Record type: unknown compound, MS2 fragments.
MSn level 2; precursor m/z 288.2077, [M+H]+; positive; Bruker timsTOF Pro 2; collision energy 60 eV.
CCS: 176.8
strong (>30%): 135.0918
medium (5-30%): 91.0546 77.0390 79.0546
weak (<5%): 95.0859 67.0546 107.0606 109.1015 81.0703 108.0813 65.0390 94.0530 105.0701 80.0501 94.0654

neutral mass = 287.1998
precursor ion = C17H26N3O+
fragments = 135.0918 C8H11N2+; 95.0859 C7H11+; 91.0546 C7H7+; 79.0546 C6H7+; 67.0546 C5H7+
formula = C17H25N3O
rdbe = 7
groups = amide, pyrazole
smiles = O=C(CC1CC2CCC1C2)NCc1cc2n(n1)CCCC2
name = 2-{bicyclo[2.2.1]heptan-2-yl}-N-({4H,5H,6H,7H-pyrazolo[1,5-a]pyridin-2-yl}methyl)acetamide
